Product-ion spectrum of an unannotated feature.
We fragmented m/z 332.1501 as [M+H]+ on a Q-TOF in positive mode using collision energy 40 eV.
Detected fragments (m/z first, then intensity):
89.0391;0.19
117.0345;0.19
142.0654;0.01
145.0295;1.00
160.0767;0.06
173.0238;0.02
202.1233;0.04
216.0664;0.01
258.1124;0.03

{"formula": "C18H21NO5", "smiles": "CCCN(C(=O)c1cc2ccccc2c(=O)o1)C(C)C(=O)OCC"}
